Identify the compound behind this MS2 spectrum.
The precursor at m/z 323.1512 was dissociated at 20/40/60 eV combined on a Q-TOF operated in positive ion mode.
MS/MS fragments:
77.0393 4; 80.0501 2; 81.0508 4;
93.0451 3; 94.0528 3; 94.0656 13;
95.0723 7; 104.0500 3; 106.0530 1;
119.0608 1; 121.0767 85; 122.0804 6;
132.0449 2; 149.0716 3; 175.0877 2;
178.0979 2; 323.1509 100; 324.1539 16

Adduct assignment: [M+H]+
Empirical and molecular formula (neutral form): C18H18N4O2
Detected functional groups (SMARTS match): amide; nitrile; benzene ring; pyrazole
Chemical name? 4-{[1-(4,5,6,7-tetrahydro-1H-indazole-4-carbonyl)azetidin-3-yl]oxy}benzonitrile
Proposed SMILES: N#Cc1ccc(OC2CN(C(=O)C3CCCc4[nH]ncc43)C2)cc1
